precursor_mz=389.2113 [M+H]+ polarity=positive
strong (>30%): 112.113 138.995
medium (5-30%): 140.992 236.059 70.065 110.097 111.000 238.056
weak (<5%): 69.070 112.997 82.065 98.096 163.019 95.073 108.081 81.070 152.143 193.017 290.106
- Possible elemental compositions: C13H27F3N6O4 (-1.5 ppm), C20H34Cl2N2O (-2.0 ppm), C21H29ClN4O (+2.7 ppm), C16H35ClFN2O3P (-4.5 ppm), C14H23F3N10 (-4.9 ppm); 76 CHNOPSFCl formulas within 10 ppm
- So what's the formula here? C21H29ClN4O
- The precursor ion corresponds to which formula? C21H30ClN4O+
- Formula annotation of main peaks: 236.059 C11H11ClN3O+; 112.113 C7H14N+; 70.065 C4H8N+
- Compound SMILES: CC1CCN(CC2CCCN(Cc3noc(-c4cccc(Cl)c4)n3)C2)CC1
- Identified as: 1-[(1-{[5-(3-chlorophenyl)-1,2,4-oxadiazol-3-yl]methyl}piperidin-3-yl)methyl]-4-methylpiperidine
- Which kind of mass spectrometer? Bruker timsTOF Pro 2
- Energy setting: 60 eV
- CCS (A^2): 194.4
